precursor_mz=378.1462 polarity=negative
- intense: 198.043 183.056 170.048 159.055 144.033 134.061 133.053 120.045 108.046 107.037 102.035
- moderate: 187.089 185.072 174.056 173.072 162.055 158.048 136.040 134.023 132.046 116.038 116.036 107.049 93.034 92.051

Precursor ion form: [M-H]-. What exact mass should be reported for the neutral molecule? 379.1532. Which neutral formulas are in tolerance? C21H21N3O4 (+0.7 ppm), C13H22F5N3O4 (+1.1 ppm), C16H22ClN7O2 (+3.0 ppm), C11H28ClFN5O4P (-4.4 ppm); 92 CHNOPSFCl formulas within 10 ppm. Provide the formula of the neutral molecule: C21H21N3O4. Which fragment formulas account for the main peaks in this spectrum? 144.033 C8H4N2O-, 134.061 C8H8NO-, 120.045 C7H6NO-. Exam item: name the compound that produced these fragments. N-(3,4-dihydro-2H-1,5-benzodioxepin-7-yl)-3-(3-methyl-4-oxo-3,4-dihydroquinazolin-2-yl)propanamide. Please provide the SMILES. Cn1c(CCC(=O)Nc2ccc3c(c2)OCCCO3)nc2ccccc2c1=O. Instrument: Bruker timsTOF Pro 2. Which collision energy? 60 eV. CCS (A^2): 196.4.
